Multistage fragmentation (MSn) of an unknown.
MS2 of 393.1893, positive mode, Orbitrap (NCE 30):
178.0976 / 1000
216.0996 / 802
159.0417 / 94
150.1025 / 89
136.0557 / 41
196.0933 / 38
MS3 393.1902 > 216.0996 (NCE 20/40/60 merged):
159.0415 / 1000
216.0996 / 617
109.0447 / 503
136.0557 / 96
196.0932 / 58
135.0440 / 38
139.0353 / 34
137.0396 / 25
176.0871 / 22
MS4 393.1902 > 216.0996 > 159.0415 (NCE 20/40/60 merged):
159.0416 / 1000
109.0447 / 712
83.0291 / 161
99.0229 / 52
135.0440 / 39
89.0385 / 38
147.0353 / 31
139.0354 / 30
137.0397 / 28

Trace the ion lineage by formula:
C20H24F3N4O+ -(C9H11N3O)-> C11H13F3N+ -(C3H7N)-> C8H6F3+
Adduct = [M+H]+
Formula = C20H23F3N4O
Smiles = NCC1CCCn2ncc(C(=O)N(Cc3ccccc3C(F)(F)F)C3CC3)c21
